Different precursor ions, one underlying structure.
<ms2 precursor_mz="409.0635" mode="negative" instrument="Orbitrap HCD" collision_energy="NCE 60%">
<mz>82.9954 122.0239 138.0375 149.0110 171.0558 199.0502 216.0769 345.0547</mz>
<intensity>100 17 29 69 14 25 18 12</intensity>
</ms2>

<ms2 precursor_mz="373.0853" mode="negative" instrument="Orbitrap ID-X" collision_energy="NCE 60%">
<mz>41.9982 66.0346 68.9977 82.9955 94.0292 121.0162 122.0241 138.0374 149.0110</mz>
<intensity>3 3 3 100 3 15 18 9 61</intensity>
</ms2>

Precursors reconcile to 374.0941 from 409.0635 as [M+Cl]-; 374.0926 from 373.0853 as [M-H]-.
- Deduce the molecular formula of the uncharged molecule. C18H18N2O5S
- MS2 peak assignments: from the [M+Cl]- precursor, 345.0547 C16H13N2O5S-, 171.0558 C10H7N2O-, 82.9954 C4H3S-
- SMILES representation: O=C(Nc1ccc2c(c1)OCCO2)C1COCC(=O)N1Cc1cccs1
